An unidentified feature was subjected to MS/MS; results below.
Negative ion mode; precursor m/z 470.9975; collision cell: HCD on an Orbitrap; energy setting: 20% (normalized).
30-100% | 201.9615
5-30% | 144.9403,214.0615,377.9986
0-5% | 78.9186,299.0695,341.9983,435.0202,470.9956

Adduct [M-H]- -> M = 470.9975 + 1.0073 = 472.0048 Da
Elemental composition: C19H14BrClN6O2, -0.5 ppm, RDBE 15.
My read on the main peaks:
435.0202 C19H12BrN6O2-, loss of hydrogen chloride (ClH)
377.9986 C17H9BrN5O-, loss of C2H4ClNO
214.0615 C11H8N3O2-, loss of C8H5BrClN3
144.9403 C3H2BrN2-, loss of C16H11ClN4O2
78.9186 Br-, loss of C19H13ClN6O2; bromide
Candidate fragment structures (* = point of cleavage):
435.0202 *c1cccnc1-n1nc(Br)cc1C(=O)Nc1c(C)cc(C#N)cc1C(=O)NC
377.9986 *c1cccnc1-n1nc(Br)cc1C(=O)Nc1c(*)cc(C#N)cc1C
214.0615 *C(=O)Nc1c(C)cc(C#N)cc1C(=O)NC
144.9403 *c1cc(Br)nn1*
The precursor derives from Cyantraniliprole (C19H14BrClN6O2), SMILES CNC(=O)c1cc(C#N)cc(C)c1NC(=O)c1cc(Br)nn1-c1ncccc1Cl.
